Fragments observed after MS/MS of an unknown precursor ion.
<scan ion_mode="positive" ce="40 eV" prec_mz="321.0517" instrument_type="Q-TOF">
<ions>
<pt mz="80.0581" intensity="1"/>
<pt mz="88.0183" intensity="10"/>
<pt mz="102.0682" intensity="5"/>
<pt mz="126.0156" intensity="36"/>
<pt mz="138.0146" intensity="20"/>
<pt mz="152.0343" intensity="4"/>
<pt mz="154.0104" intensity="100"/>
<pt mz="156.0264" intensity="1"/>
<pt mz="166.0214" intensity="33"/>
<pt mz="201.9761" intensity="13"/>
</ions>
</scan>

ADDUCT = [M+H]+
FORMULA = C12H11F3N2O3S
SMILES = S(=O)(=O)(c1c(F)cc(C#N)cc1F)N1CC(F)CC1CO
